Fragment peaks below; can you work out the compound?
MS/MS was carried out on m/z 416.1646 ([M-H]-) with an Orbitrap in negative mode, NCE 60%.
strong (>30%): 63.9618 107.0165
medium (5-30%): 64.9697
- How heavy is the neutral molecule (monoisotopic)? 417.1722
- Assign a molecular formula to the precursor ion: C21H26N3O4S-
- Label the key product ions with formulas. 107.0165 C3H7O2S-; 64.9697 HO2S-; 63.9618 O2S-
- Formula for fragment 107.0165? C3H7O2S-
- Which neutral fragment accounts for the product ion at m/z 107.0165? C18H19N3O2
- Top-ranked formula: C21H27N3O4S
- RDBE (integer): 10
- Detected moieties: aniline nitrogen; sulfonamide; urea; benzene ring
- Connectivity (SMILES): CCCS(=O)(=O)N1CCCc2cc(NC(=O)Nc3ccccc3OCC)ccc21
